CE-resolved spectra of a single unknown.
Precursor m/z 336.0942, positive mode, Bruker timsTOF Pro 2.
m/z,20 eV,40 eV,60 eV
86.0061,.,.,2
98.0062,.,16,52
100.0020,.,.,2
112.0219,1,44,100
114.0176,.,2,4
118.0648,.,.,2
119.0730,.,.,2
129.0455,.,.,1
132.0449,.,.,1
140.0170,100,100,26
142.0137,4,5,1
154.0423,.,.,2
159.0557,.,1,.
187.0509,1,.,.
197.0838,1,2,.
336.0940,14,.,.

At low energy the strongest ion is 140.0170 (C6H6NOS+), but at high energy 112.0219 (C5H6NS+) outgrows it.
{"adduct": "[M+H]+", "formula": "C16H18ClN3OS", "smiles": "O=C(CCc1nccs1)N1CCN(c2ccc(Cl)cc2)CC1"}
